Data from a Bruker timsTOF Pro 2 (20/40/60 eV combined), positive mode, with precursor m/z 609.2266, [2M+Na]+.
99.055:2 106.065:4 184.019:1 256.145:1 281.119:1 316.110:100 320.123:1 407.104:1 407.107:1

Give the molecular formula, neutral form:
C14H19N3O2S
Please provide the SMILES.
Cc1ccc(C)c(S(=O)(=O)NC(C)Cn2cccn2)c1
